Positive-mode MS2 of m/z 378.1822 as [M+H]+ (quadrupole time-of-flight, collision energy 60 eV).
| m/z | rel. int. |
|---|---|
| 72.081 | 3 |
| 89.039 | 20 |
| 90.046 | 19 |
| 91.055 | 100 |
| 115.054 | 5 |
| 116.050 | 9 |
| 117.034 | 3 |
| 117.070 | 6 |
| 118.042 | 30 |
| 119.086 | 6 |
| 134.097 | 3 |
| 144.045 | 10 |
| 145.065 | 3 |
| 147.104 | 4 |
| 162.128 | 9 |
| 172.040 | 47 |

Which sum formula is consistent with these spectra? C22H23N3O3
What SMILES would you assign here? CCN(CC)C(=O)c1ccc(CNC(=O)c2ccc(-c3cnco3)cc2)cc1
